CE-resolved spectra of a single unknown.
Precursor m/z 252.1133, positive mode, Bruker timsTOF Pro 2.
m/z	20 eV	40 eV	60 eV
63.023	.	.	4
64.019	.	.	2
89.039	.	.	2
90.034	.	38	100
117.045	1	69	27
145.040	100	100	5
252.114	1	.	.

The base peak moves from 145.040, C8H5N2O+, at the lowest energy to 90.034, C6H4N+, at the highest.
{"adduct": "[M+H]+", "formula": "C15H13N3O", "smiles": "CN(C(=O)c1cccc2cn[nH]c12)c1ccccc1", "name": "N-methyl-N-phenyl-1H-indazole-7-carboxamide"}
